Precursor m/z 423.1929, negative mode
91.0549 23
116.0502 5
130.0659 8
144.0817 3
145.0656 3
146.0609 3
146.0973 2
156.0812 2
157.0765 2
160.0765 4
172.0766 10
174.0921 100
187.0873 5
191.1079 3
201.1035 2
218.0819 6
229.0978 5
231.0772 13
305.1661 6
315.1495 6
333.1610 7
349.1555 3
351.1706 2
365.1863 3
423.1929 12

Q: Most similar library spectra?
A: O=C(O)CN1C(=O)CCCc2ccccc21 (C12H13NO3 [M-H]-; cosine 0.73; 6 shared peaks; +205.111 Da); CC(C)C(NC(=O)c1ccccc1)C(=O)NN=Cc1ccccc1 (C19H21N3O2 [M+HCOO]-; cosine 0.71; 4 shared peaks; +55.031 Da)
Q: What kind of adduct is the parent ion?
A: [M-H]-
Q: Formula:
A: C24H28N2O5
Q: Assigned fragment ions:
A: 231.0772 C12H11N2O3-, 174.0921 C11H12NO-, 91.0549 C7H7-
Q: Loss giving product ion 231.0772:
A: C12H16O2
Q: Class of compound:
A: Amino acids, peptides, and analogues
Q: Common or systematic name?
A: benazepril
Q: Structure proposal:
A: CCOC(=O)C(CCc1ccccc1)NC1CCc2ccccc2N(CC(=O)O)C1=O
Q: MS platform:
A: Orbitrap ID-X
Q: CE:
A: NCE 30%
